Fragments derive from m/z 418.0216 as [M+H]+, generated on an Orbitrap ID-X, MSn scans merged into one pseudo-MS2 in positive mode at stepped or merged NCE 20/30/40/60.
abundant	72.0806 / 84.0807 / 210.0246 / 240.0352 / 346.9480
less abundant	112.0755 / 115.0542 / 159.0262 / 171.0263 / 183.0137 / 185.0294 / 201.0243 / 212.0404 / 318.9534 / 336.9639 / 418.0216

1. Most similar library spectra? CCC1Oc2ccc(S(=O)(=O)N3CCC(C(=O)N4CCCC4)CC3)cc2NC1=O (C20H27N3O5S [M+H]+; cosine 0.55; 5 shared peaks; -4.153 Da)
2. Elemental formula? C18H16BrN3O2S
3. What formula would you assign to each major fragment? 346.9480 C14H8BrN2O2S+, 318.9534 C13H8BrN2OS+, 112.0755 C6H10NO+, 84.0807 C5H10N+, 72.0806 C4H10N+
4. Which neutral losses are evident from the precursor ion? C4H9N (pyrrolidine) to 346.9480
5. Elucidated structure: O=C(Cn1cnc2scc(-c3ccc(Br)cc3)c2c1=O)N1CCCC1
